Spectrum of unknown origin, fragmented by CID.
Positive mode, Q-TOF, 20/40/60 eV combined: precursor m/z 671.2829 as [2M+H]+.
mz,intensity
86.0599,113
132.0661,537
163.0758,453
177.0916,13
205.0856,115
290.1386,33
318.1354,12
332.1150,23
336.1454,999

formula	C17H21NO6
smiles	O=C(O)C1COCCN1C(=O)CCc1ccc2c(c1)OCCCO2
